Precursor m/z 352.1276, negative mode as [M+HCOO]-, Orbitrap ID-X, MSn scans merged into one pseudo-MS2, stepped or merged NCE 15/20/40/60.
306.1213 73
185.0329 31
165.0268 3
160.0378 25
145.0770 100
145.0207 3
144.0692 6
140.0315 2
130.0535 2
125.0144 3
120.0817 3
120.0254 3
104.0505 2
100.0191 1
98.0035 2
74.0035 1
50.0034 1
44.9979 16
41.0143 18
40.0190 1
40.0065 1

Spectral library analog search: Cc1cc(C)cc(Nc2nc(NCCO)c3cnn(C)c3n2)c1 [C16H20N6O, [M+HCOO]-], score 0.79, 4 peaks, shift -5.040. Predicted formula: C16H16F3N3. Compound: 1A-116. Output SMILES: Cc1cc(C)cc(NC(N)=Nc2ccccc2C(F)(F)F)c1.
